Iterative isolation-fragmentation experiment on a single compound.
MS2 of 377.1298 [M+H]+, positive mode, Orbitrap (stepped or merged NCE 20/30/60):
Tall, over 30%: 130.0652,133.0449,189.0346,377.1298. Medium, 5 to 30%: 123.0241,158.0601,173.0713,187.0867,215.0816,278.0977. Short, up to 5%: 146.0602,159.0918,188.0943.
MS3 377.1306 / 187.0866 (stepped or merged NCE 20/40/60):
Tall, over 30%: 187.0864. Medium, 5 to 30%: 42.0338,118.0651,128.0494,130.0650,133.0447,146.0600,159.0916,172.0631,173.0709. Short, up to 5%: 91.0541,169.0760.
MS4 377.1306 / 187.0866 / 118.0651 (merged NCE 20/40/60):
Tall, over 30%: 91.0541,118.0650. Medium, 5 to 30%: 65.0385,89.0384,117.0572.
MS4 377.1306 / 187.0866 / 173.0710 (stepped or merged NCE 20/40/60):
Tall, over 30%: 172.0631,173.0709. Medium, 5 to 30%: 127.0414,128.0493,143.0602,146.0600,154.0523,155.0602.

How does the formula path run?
C22H18FN2O3+, minus C11H7FO2 gives C11H11N2O+, minus C3H3NO gives C8H8N+
C22H18FN2O3+, minus C11H7FO2 gives C11H11N2O+, minus CH2 gives C10H9N2O+
Q: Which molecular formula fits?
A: C22H17FN2O3
Q: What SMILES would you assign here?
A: CN(Cc1cc(=O)[nH]c2ccccc12)C(=O)c1ccc(-c2ccc(F)cc2)o1
